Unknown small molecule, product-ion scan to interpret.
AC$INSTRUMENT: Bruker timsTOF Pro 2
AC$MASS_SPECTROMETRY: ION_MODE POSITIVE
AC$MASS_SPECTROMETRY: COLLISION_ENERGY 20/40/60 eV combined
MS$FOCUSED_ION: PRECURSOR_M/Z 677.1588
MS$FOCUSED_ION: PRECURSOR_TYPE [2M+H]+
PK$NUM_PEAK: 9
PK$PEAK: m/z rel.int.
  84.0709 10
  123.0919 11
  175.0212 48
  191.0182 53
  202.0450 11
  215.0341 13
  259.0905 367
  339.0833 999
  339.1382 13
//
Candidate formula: C15H18N2O3S2. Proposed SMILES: CS(=O)(=O)Cc1c(C(=O)N2CCC(N)C2)sc2ccccc12.
